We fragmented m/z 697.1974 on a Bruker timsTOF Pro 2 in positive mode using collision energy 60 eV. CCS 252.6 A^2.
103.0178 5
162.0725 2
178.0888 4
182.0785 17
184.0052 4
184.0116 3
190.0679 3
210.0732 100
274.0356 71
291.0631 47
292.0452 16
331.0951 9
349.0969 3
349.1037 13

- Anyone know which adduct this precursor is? [2M+H]+
- Theoretical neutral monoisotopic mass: 348.0955
- Best-fit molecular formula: C14H18F2N2O4S
- Annotate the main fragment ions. 103.0178 C7H3O+
- Output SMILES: CC(CO)NS(=O)(=O)c1ccc(C(=O)N2CC(F)C(F)C2)cc1
